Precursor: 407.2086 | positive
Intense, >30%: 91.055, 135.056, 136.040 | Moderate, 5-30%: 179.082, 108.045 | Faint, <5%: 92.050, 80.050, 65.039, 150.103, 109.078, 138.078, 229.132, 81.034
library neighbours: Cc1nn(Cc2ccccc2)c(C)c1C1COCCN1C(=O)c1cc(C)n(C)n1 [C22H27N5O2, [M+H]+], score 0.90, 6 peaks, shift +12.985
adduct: [M+H]+
formula: C23H26N4O3
diagnostic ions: 91.055 = benzyl/tropylium
smiles: Cc1cc(=O)c(C(=O)N2CCOCC2c2c(C)nn(Cc3ccccc3)c2C)c[nH]1
instrument: Bruker timsTOF Pro 2
collision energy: 60 eV
ccs: 185.6
